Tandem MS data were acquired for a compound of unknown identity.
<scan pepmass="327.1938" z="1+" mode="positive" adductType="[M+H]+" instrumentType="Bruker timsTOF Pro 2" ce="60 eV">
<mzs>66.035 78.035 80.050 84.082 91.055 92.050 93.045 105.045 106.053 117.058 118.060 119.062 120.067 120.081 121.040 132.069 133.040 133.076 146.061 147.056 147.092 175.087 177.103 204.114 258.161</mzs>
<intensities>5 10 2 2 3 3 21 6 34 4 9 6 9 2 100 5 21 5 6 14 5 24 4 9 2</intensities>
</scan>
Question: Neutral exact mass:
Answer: 326.1855
Question: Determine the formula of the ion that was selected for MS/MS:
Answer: C17H23N6O+
Question: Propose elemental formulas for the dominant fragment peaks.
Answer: 175.087 C10H11N2O+, 121.040 C6H5N2O+, 106.053 C6H6N2+
Question: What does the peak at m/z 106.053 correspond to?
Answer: C6H6N2+
Question: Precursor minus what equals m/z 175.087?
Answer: C7H12N4
Question: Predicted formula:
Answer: C17H22N6O
Question: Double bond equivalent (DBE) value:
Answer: 10
Question: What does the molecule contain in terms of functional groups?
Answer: amide, aniline nitrogen, pyridine, pyrrolidine
Question: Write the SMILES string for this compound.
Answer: O=C(c1ccc(NCC2CC2)nc1)N1CCCC1Cn1ccnn1
